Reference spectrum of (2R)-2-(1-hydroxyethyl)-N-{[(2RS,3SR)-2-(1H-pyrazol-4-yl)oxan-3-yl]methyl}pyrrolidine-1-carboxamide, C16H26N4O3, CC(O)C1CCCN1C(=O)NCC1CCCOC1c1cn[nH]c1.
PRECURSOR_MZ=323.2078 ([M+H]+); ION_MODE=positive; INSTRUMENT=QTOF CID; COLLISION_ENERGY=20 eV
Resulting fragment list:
strong (>30%): 142.0870 171.1137
medium (5-30%): 116.1074 153.1032 159.1137 165.1028 323.2081
weak (<5%): 98.0969 121.0765 147.0927
